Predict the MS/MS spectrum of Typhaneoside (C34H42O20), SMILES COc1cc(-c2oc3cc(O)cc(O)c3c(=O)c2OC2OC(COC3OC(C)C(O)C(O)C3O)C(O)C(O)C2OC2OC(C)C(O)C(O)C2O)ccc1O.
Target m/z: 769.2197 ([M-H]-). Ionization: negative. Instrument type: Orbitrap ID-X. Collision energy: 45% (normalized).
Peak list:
high, 30-100%: [299.019 [C15H7O7-]	314.042 [C16H10O7-]]
mid, 5-30%: [271.024 [C14H7O6-]	315.050 [C16H11O7-]]
low, 0-5%: [151.003 [C7H3O4-]	178.998	243.029	285.040 [C15H9O6-]	286.047 [C15H10O6-]	300.026 [C15H8O7-]	313.034 [C16H9O7-]]
